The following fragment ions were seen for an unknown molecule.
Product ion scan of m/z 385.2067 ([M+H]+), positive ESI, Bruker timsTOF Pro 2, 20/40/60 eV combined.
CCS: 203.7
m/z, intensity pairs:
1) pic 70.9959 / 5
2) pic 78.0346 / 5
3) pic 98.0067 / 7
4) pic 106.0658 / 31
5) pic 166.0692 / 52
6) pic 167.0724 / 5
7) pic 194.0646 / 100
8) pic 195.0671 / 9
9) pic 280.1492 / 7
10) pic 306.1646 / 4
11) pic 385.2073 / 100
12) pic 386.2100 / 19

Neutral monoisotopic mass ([M+H]+): 385.2067 - 1.0073 = 384.1994 Da
Accurate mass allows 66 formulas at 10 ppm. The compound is C21H28N4OS (+2.7 ppm, 10 rings plus double bonds).
Annotated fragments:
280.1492 C14H22N3OS+, loss of C7H7N
194.0646 C10H12NOS+, loss of C11H17N3
166.0692 C9H12NS+, loss of C12H17N3O
106.0658 C7H8N+, loss of C14H21N3OS
98.0067 C4H4NS+, loss of C17H25N3O
Product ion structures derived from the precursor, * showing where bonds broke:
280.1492 *N1CCN(C(=O)c2sc(C3CCCC3)nc2C)CC1
194.0646 *C(=O)c1sc(C2CCCC2)nc1C
166.0692 *c1sc(C2CCCC2)nc1C
106.0658 *C(C)c1ccccn1
The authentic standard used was 1-(2-cyclopentyl-4-methyl-1,3-thiazole-5-carbonyl)-4-[1-(pyridin-2-yl)ethyl]piperazine, C21H28N4OS, SMILES Cc1nc(C2CCCC2)sc1C(=O)N1CCN(C(C)c2ccccn2)CC1.
